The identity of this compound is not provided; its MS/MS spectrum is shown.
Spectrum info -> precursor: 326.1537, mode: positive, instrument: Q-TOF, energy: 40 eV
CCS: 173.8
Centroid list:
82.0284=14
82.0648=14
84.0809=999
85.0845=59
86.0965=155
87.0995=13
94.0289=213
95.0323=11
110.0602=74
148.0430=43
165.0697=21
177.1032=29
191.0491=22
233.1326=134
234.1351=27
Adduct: [M+H]+
Neutral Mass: 325.1460
Fragments: 233.1326 C10H21N2O2S+, 148.0430 C5H10NO2S+, 110.0602 C6H8NO+, 94.0289 C5H4NO+, 86.0965 C5H12N+, 84.0809 C5H10N+
Diagnostic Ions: 84.0809 = tetrahydropyridinium (piperidine type)
Formula: C15H23N3O3S
Rdbe: 6
Smiles: O=C(c1ccc[nH]1)N1CCCC(S(=O)(=O)NC2CCCC2)C1
